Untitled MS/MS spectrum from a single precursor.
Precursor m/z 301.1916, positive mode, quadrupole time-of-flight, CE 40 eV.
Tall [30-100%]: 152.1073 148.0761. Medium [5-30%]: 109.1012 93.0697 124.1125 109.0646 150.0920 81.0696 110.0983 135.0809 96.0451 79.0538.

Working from [M+H]+: M = 301.1916 - 1.0073 = 300.1843 Da.
Within 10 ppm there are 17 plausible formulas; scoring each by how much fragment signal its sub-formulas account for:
C18H24N2O2 +1.8 ppm, 96%
C15H25FN2O3 -2.0 ppm, 78%
C11H21FN8O +7.0 ppm, 96%
C15H28N2O2S -9.4 ppm, 78%
Equal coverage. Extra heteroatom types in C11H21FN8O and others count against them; C18H24N2O2 stands (+1.8 ppm, RDBE 8).
With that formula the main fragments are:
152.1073 C9H14NO+, loss of C9H11NO
150.0920 C9H12NO+, loss of C9H13NO
148.0761 C9H10NO+, loss of C9H15NO
124.1125 C8H14N+, loss of C10H11NO2
109.1012 C8H13+, loss of C10H12N2O2
109.0646 C7H9O+, loss of C11H16N2O
93.0697 C7H9+, loss of C11H16N2O2
With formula C18H24N2O2, the structure that explains the spectrum is O=C(CC1CC2CCC(C1)N2)Nc1ccc2c(c1)CCCO2.
